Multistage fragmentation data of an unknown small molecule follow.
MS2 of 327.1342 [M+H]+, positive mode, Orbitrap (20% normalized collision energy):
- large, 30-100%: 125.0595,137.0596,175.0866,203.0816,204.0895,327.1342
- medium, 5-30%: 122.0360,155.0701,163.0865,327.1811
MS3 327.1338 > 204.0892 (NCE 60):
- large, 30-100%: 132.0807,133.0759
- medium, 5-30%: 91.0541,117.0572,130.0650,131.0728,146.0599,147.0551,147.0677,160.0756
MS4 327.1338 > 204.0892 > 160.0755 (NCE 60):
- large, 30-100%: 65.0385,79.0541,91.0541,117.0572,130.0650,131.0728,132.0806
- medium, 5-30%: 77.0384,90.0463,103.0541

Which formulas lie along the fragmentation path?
C18H19N2O4+ -(C7H7O2)-> C11H12N2O2+ -(CH2NO)-> C10H10NO+
From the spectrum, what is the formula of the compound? C18H18N2O4. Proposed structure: C1C(=O)N(C)c2ccc(NC(=O)COc3ccccc3OC)cc21.
